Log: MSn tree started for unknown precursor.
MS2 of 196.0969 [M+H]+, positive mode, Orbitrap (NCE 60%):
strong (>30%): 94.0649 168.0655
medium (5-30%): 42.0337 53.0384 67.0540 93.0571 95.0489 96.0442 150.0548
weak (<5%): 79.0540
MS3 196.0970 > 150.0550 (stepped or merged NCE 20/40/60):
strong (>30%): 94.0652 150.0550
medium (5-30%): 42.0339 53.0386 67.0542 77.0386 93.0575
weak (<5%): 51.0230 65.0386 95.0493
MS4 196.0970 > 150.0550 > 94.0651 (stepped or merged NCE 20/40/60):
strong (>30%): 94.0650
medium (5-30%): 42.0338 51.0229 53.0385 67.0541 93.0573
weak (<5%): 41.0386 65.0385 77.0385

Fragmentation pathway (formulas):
C10H14NO3+ -(C2H6O)-> C8H8NO2+ -(C2O2)-> C6H8N+
What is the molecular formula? C10H13NO3
Q: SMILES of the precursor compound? Cc1cc(C)c(C(=O)O)c(=O)n1CC
